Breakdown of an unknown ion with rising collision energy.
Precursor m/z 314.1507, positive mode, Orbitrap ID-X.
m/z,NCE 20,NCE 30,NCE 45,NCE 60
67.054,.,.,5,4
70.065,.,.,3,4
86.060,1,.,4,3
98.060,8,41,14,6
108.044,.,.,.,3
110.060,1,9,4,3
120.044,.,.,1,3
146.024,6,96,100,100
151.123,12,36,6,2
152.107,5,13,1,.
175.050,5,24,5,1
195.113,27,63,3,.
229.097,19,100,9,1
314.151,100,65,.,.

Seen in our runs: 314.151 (C17H20N3O3+) tops the low-energy scan, 146.024 (C8H4NO2+) tops the high-energy scan.
Adduct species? [M+H]+. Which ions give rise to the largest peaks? 229.097 C13H13N2O2+, 195.113 C10H15N2O2+, 175.050 C9H7N2O2+, 152.107 C9H14NO+, 151.123 C9H15N2+, 146.024 C8H4NO2+, 98.060 C5H8NO+. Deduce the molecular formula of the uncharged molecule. C17H19N3O3. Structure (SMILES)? O=C(c1cc2ncccc2o1)N1CCCC(N2CCCC2=O)C1.
